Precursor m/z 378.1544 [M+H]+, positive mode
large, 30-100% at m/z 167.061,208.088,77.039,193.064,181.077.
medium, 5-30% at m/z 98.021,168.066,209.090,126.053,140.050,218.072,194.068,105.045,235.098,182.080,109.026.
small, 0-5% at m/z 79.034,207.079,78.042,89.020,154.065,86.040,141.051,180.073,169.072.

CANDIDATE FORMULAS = C13H30ClFN3O2PS (+0.6 ppm), C18H18F3N5O (+2.1 ppm), C13H24F4N3O3P (-5.3 ppm); 94 CHNOPSFCl formulas within 10 ppm
FORMULA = C18H18F3N5O
DIAGNOSTIC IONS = 77.039 = phenyl
SMILES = Cc1nn(-c2ccccc2)c2nc(C(=O)NC(CCN)C(F)(F)F)ccc12
INSTRUMENT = Bruker timsTOF Pro 2
COLLISION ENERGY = 60 eV
CCS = 192.2
